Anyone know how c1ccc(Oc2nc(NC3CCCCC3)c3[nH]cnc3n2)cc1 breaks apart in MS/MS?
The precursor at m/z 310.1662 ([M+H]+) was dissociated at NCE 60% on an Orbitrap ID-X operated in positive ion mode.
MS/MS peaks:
strong (>30%): 55.0543 134.0462 185.0824 211.0619 228.0885
medium (5-30%): 77.0386 83.0855 94.0651 95.0491 104.0496 107.0352 109.0509 110.0349 119.0605 135.0302 141.0448 152.0566 156.0557 183.0668 186.0665
